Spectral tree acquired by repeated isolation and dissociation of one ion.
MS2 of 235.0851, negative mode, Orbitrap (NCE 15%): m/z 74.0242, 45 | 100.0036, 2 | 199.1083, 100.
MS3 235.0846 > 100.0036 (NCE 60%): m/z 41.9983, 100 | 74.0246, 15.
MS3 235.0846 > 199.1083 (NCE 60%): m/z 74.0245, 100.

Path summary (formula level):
C9H16ClN2O3- -(C6H14ClN)-> C3H2NO3-
C9H16ClN2O3- -(ClH)-> C9H15N2O3-
Question: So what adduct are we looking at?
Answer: [M+Cl]-
Question: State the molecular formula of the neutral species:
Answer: C9H16N2O3
Question: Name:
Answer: N-[(CYCLOHEXYLAMINO)CARBONYL]GLYCINE
Question: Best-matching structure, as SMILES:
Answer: O=C(O)CNC(=O)NC1CCCCC1
